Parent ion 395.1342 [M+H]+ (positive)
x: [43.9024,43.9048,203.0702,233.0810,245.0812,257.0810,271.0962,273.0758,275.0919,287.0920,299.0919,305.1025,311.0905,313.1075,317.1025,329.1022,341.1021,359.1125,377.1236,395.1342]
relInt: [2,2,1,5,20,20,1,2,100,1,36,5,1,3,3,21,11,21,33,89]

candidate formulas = C15H19ClN8O3 (+0.2 ppm), C19H22O9 (+1.4 ppm), C13H23F4N2O5P (-2.9 ppm), C16H19F5N4S (+4.7 ppm); 83 CHNOPSFCl formulas within 5 ppm
formula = C19H22O9
fragments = 377.1236 C19H21O8+, 299.0919 C17H15O5+, 275.0919 C15H15O5+
class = Carbohydrates and carbohydrate conjugates
smiles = C(C(C)=O)c1cc(=O)c2c(C)cc(O)c(C3OC(CO)C(O)C(O)C3O)c2o1
name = Aloeresin B
main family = Asphodelaceae
instrument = Orbitrap ID-X
collision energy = NCE 20
